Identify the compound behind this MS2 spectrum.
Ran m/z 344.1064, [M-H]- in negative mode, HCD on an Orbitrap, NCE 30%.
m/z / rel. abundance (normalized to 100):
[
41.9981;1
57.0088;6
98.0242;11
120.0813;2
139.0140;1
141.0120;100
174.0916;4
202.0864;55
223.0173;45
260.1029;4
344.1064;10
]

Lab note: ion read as [M-H]-, so M = 344.1064 + 1.0073 = 345.1137 Da.
We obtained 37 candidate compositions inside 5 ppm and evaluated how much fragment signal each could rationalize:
C16H21ClFNO4 -1.8 ppm, 95%
C17H19N3O3S -3.0 ppm, 100%
C9H21ClFN7O2S -3.8 ppm, 100%
Fragment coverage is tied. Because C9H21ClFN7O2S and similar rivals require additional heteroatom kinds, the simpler C17H19N3O3S is chosen (-3.0 ppm; RDBE 10).
Formulas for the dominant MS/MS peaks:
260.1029 C13H14N3O3-, loss of C4H4S
223.0173 C9H7N2O3S-, loss of C8H11N
202.0864 C12H12NO2-, loss of C5H6N2OS
174.0916 C11H12NO-, loss of C6H6N2O2S
141.0120 C5H5N2OS-, loss of C12H13NO2
98.0242 C4H4NO2-, loss of C13H14N2OS
57.0088 CHN2O-, loss of C16H17NO2S
Formula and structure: C17H19N3O3S; c1cc(NC(=O)CCC(=O)NNC(=O)c2cccs2)cc(C)c1C
